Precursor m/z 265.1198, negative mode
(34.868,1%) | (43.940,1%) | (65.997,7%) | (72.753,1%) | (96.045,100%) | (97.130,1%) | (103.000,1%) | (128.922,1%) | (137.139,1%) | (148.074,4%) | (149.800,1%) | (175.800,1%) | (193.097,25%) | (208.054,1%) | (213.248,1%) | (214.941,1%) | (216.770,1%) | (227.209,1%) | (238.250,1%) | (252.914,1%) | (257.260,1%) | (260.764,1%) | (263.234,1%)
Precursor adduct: [M-H]-
What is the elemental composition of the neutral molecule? C13H18N2O4
Peak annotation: 193.097 C10H13N2O2-, 96.045 C5H6NO-, 65.997 C3NO-
Annotated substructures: carboxylic acid; amide
Propose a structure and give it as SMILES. C1CC1CN(CCC(=O)O)C(=O)c1c(C)noc1C
Which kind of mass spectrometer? Bruker timsTOF Pro 2
CE: 40 eV
CCS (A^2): 172.7
